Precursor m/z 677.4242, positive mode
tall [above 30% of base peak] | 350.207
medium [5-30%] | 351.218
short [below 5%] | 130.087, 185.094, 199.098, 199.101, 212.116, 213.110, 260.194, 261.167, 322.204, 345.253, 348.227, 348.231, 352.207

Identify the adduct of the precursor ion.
[2M+Na]+
Assigned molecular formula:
C17H25N7
Which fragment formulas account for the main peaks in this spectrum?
350.207 C17H25N7Na+
Unsaturation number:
9
Translate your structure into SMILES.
C1(c2nnc(CN3CCCCC3Cn3ccnn3)n2C2CC2)CC1
Q: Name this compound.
1-[(4,5-dicyclopropyl-4H-1,2,4-triazol-3-yl)methyl]-2-[(1H-1,2,3-triazol-1-yl)methyl]piperidine
Instrument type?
Bruker timsTOF Pro 2
Which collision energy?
20/40/60 eV combined
Collision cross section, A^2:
252.3
